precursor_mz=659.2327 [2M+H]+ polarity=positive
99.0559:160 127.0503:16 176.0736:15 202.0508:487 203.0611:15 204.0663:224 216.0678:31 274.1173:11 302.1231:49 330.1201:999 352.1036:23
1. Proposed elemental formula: C15H15N5O4
2. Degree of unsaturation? 11
3. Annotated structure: C1(=O)CN(C(=O)c2cn(-c3ccc4c(c3)OCCO4)nn2)CCN1
4. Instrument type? Bruker timsTOF Pro 2
5. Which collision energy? 20/40/60 eV combined
6. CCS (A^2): 246.2
